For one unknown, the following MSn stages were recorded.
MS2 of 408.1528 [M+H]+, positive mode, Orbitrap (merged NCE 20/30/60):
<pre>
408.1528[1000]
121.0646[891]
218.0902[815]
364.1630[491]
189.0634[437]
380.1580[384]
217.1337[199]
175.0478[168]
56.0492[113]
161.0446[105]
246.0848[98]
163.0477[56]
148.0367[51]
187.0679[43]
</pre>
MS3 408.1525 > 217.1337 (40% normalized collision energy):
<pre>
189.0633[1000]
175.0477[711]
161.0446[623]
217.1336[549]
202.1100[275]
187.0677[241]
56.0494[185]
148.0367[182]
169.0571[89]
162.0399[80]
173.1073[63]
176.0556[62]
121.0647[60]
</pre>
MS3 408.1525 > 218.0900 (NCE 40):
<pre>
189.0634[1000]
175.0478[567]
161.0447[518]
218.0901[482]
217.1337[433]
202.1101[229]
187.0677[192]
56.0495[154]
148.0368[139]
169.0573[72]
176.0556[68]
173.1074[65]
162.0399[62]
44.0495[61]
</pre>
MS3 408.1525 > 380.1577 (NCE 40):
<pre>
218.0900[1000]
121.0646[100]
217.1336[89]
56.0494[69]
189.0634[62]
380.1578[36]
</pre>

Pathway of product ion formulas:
C20H21F3N3O3+ -(C7H4F3NO2)-> C13H17N2O+
C20H21F3N3O3+ -(C11H10O3)-> C9H11F3N3+
C20H21F3N3O3+ -(CO)-> C19H21F3N3O2+
What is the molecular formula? C20H20F3N3O3. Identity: 4-[3-(4-Methoxyphenyl)propanoyl]-1-[2-(trifluoromethyl)pyridin-4-yl]piperazin-2-one. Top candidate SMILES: COc1ccc(CCC(=O)N2CCN(c3ccnc(C(F)(F)F)c3)C(=O)C2)cc1.
